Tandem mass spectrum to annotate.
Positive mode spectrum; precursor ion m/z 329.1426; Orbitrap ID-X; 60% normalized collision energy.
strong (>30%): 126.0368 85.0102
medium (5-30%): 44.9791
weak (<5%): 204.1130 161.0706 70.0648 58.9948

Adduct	[M+H]+
Formula	C17H20N4OS
Rdbe	10
Groups	tertiary amine, aniline nitrogen, benzene ring, piperazine, thiazole
Smiles	Cc1nc(C)c(CN2CCN(c3nc4ccccc4o3)CC2)s1
